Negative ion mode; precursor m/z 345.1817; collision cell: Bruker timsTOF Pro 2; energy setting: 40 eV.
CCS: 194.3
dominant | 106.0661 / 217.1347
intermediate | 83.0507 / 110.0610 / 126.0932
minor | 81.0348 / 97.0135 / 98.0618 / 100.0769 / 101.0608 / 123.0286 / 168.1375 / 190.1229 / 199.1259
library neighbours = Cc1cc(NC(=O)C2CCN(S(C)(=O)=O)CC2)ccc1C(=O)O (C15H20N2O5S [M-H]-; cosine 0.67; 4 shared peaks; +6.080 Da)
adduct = [M-H]-
formula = C19H26N2O4
fragments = 217.1347 C13H17N2O-, 126.0932 C7H12NO-, 106.0661 C7H8N-
groups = carboxylic acid, amide, benzene ring, piperidine
smiles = CCC(C)C(=O)N1CCCC(C(=O)Nc2cc(C(=O)O)ccc2C)C1
